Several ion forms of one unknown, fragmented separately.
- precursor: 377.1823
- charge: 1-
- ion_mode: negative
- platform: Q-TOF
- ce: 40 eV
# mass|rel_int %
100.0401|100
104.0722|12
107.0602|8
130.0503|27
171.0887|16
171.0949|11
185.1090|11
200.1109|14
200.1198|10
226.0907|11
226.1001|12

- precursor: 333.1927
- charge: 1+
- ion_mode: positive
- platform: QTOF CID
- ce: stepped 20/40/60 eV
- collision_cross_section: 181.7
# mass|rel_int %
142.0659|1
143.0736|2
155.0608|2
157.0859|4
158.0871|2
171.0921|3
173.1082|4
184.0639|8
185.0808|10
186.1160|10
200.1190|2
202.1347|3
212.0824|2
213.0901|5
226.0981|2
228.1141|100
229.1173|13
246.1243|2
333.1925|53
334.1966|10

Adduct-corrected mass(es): 332.1841 from 377.1823 as [M+HCOO]-, 332.1854 from 333.1927 as [M+H]+.
Question: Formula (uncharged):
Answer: C17H24N4O3
Question: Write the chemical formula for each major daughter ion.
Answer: from the [M+HCOO]- precursor, 226.1001 C13H12N3O-; 185.1090 C12H13N2-; 171.0949 C11H11N2-; 104.0722 C4H10NO2-; 100.0401 C4H6NO2-
Question: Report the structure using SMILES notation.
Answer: CN(C)c1cc(CNC(=O)NC(C)(CO)CO)c2ccccc2n1
